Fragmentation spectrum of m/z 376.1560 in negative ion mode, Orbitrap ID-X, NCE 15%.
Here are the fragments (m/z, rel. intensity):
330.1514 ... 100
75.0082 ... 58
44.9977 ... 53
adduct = [M+HCOO]-
candidate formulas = C13H23FN5O2P (+1.4 ppm), C19H22FNO3 (-1.7 ppm), C12H27F2N3OS2 (+4.3 ppm); 22 CHNOPSFCl formulas within 5 ppm
formula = C19H22FNO3
fragments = 330.1514 C19H21FNO3-
rdbe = 9
smiles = CC(O)(CCc1ccccc1)CNC(=O)COc1ccc(F)cc1
